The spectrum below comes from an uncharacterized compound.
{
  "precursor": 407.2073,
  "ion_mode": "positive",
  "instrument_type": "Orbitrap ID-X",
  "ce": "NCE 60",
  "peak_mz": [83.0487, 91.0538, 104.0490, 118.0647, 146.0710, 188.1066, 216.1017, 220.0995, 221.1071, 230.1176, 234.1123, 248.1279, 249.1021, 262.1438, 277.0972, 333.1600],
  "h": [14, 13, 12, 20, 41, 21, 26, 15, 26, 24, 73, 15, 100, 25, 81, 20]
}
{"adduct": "[M+H]+", "formula": "C23H26N4O3", "smiles": "CCOC(=O)C1=C(C)NC2=C(C(=O)CC(C)(C)C2)C1c1cn(-c2ccccc2)nn1"}
